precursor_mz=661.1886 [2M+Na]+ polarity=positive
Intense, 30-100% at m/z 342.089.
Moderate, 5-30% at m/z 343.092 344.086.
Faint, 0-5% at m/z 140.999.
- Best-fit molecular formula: C15H17N3O3S
- Can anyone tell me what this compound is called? N-(1,1-dioxo-1lambda6-thiolan-3-yl)-N-methyl-1-phenyl-1H-pyrazole-4-carboxamide
- 2D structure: c1ccc(-n2cc(C(=O)N(C)C3CCS(=O)(=O)C3)cn2)cc1
- Which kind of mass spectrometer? Bruker timsTOF Pro 2
- CE: 40 eV
- Collision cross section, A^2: 251.2
